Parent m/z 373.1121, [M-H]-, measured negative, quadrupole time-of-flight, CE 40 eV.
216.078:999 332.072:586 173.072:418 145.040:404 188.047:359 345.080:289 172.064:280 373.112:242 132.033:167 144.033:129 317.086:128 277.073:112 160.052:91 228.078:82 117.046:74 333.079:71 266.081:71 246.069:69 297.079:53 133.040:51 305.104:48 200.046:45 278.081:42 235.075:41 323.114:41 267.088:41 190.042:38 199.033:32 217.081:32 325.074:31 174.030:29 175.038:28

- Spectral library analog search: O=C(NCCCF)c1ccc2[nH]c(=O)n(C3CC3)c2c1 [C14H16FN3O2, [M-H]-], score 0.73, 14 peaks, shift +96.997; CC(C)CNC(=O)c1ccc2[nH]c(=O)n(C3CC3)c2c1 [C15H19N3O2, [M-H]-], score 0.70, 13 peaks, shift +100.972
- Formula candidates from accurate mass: C18H16F2N4O3 (+0.9 ppm), C13H17ClF2N8O (+3.2 ppm), C10H20F6N4O2S (-4.7 ppm), C26H15FN2 (-6.8 ppm), C18H21F3O3S (+8.1 ppm); 120 CHNOPSFCl formulas within 10 ppm
- Proposed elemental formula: C18H16F2N4O3
- Formula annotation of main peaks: 332.072 C15H10F2N4O3-; 216.078 C11H10N3O2-; 188.047 C9H6N3O2-; 173.072 C10H9N2O-; 145.040 C8H5N2O-
- What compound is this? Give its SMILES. O=C(NCc1ccc(OC(F)F)cn1)c1ccc2c(c1)[nH]c(=O)n2C1CC1
